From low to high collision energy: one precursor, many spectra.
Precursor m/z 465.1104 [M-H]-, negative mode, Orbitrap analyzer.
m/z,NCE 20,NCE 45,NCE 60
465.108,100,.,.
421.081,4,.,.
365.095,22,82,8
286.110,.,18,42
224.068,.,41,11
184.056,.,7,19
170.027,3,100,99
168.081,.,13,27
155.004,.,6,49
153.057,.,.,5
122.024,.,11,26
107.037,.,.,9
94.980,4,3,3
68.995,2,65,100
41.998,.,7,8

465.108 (C22H20F3N2O4S-) rules the low-energy spectrum, and 68.995 (CF3-) rules the high-energy one.
What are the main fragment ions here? 68.995 CF3-. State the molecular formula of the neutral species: C22H21F3N2O4S. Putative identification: Esaxerenone. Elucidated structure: C(=O)(Nc1ccc(S(C)(=O)=O)cc1)c1cn(CCO)c(-c2ccccc2C(F)(F)F)c1C.
